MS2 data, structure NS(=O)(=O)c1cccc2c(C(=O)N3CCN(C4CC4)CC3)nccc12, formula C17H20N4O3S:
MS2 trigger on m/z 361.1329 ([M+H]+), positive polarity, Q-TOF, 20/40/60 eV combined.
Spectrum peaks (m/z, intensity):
Major, 30-100%:
361.1344
Moderate, 5-30%:
126.1157 134.0062 161.0176 162.0043 207.0232 234.0341 274.0654 278.0607 304.0766
Minor, 0-5%:
84.0811 102.0343 111.0920 116.0499 143.0616 154.0530 247.0532 292.0758 318.0923
Collision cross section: 184.4
